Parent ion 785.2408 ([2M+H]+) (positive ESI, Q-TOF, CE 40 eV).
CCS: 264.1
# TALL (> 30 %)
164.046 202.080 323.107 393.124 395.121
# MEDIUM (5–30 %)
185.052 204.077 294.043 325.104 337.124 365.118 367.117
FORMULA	C17H18ClFN6O2
SMILES	Cc1nc(Cn2cc(C(=O)NCC(C)(C)c3cccc(Cl)c3F)nn2)no1
